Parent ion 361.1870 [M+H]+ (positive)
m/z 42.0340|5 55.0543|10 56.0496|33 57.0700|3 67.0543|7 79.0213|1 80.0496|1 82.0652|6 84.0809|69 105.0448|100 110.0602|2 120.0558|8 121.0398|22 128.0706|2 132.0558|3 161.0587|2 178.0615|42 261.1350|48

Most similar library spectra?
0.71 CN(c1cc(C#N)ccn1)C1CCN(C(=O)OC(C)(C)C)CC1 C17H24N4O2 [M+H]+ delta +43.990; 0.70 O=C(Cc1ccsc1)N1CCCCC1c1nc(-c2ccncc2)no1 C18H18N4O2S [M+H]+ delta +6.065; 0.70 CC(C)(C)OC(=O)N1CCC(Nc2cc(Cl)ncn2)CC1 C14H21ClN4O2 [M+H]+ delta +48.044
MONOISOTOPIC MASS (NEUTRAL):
360.1798
Empirical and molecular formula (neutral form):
C18H24N4O4
Structurally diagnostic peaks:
84.0809 = tetrahydropyridinium (piperidine type)
Best-matching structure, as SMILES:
CC(C)(C)OC(=O)N1CCC(OCc2nc(-c3ccncc3)no2)CC1
MS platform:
Orbitrap ID-X
Energy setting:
NCE 60%
